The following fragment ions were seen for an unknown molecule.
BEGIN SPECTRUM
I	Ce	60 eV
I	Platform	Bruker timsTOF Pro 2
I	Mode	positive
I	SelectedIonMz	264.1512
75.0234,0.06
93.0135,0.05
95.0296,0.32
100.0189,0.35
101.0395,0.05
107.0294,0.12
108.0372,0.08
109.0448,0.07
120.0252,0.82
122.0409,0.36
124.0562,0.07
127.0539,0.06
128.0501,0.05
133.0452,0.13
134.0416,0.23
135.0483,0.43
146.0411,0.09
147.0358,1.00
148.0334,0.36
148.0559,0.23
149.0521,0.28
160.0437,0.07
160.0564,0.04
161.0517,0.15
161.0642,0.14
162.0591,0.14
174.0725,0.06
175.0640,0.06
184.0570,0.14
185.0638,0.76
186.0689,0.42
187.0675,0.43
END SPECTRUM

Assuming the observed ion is [M+H]+, M is 264.1512 - 1.0073 = 263.1439 Da.
Mass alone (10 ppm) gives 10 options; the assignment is C14H18FN3O, error +2.0 ppm, RDBE 7.
Given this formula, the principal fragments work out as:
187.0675 C11H8FN2+, loss of C3H11NO
185.0638 C12H8FN+, loss of C2H11N2O
147.0358 C8H4FN2+, loss of C6H15NO
135.0483 C8H6FN+, loss of C6H13N2O
120.0252 C7H3FN+, loss of C7H16N2O
Each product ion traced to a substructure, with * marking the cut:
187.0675 *CCN(CC*)c1ccc(F)cc1C#N
120.0252 *c1ccc(F)cc1C#N
Identity: 5-fluoro-2-{4-[(2-hydroxyethyl)amino]piperidin-1-yl}benzonitrile, C14H18FN3O, structure N#Cc1cc(F)ccc1N1CCC(NCCO)CC1.
